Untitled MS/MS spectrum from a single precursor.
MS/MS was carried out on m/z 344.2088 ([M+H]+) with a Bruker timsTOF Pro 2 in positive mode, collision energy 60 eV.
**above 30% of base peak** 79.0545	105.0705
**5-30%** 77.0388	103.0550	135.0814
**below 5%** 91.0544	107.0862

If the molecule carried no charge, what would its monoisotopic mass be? 343.2008. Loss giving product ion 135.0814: C9H15N5O. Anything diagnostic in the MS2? 91.0544 = benzyl/tropylium, 77.0388 = phenyl. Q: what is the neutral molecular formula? C18H25N5O2. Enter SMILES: C(CC(=O)N1CCN(Cc2cc(C)ccc2OC)CC1)n1cncn1.
